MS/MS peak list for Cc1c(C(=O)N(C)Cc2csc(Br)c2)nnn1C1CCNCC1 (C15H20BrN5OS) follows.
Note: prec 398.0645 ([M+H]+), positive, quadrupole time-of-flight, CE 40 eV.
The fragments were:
82.0662/0.359 C5H8N+
84.0454/0.071
84.0815/0.414 C5H10N+
98.0961/0.063
108.0815/0.072
124.1008/0.056
136.0764/0.240
137.0298/0.071 C7H7NS+
137.1080/0.083
153.1399/0.088
165.1039/0.051
167.1454/0.112
174.9221/1.000 C5H4BrS+
190.0327/0.278
192.0484/0.227
207.0598/0.553
209.0754/0.060
229.9624/0.061
286.9868/0.086
